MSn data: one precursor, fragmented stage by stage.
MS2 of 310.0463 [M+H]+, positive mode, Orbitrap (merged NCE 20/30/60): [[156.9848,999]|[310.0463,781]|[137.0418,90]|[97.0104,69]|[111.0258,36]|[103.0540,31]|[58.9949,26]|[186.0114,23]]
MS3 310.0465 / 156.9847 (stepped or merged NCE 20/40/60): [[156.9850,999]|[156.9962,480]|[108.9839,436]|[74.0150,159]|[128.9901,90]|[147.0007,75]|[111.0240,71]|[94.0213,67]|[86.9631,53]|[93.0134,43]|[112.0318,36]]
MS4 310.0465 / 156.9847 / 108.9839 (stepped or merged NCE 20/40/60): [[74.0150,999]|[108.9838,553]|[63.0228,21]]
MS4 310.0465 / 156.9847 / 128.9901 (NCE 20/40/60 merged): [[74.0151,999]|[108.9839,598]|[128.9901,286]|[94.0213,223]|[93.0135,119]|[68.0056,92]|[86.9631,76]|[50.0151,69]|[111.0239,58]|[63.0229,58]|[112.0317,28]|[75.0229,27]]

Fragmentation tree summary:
C15H14ClFNOS+, minus C8H11NS gives C7H3ClFO+, minus CHFO gives C6H2Cl+
C15H14ClFNOS+, minus C8H11NS gives C7H3ClFO+, minus CO gives C6H3ClF+
1. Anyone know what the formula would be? C15H13ClFNOS
2. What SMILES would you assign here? O=C(c1ccc(F)cc1Cl)N1CCC(c2cccs2)C1
